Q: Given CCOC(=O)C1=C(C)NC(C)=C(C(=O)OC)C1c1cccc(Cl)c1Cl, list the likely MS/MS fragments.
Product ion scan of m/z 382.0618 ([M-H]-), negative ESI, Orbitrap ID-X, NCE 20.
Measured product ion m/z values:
|M/Z|Int.|Annotation|
|-----|-----|-----|
|144.961|100|C6H3Cl2-|
|236.092|23|C12H14NO4-|
|336.018|2|C16H12Cl2NO3-|
|188.951|2||
|314.060|2||
|300.042|2|C16H11ClNO3-|
